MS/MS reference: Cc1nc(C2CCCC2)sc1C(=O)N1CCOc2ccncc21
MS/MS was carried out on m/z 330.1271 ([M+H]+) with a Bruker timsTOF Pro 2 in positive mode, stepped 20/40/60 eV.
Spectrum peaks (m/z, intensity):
70.9961,5
98.0066,6
109.0530,2
135.0559,6
137.0717,8
166.0693,37
194.0642,41
330.1281,100
